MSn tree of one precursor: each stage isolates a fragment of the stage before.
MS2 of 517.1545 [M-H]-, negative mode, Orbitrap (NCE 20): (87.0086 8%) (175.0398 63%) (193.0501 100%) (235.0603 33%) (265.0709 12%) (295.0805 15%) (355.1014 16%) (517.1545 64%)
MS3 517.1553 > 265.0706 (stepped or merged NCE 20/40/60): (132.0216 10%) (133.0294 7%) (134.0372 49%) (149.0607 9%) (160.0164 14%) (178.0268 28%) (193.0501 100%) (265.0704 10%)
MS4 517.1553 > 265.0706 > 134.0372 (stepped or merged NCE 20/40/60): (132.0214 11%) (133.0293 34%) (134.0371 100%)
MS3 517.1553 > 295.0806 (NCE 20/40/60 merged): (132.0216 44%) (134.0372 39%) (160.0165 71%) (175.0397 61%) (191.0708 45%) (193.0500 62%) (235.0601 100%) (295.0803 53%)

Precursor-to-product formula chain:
C22H29O14- -(C9H16O8)-> C13H13O6- -(C5H7O4)-> C8H6O2-
C22H29O14- -(C8H14O7)-> C14H15O7-
formula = C22H30O14
smiles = O(C1OC(COC(=O)C=Cc2ccc(O)c(OC)c2)C(O)C(O)C1O)C1(CO)OC(CO)C(O)C1O
name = Arillatose B
